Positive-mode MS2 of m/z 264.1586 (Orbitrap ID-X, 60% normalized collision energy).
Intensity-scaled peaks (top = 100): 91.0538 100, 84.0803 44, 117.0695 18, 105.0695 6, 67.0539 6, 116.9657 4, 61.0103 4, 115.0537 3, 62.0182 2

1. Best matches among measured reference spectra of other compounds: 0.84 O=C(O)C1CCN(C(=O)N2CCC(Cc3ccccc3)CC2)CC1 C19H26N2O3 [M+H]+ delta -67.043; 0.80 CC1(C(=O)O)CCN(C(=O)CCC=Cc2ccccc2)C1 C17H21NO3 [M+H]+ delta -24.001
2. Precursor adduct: [M+H]+
3. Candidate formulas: C10H22ClN5O (+0.1 ppm), C8H18FN7O2 (+2.7 ppm), C15H21NO3 (-3.1 ppm); 5 CHNOPSFCl formulas within 5 ppm
4. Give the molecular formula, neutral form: C15H21NO3
5. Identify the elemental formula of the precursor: C15H22NO3+
6. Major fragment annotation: 117.0695 C9H9+, 91.0538 C7H7+, 84.0803 C5H10N+
7. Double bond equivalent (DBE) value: 6
8. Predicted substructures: carboxylic acid; alcohol; secondary amine; benzene ring
9. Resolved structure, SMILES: O=C(O)C1(NC(CO)Cc2ccccc2)CCCC1
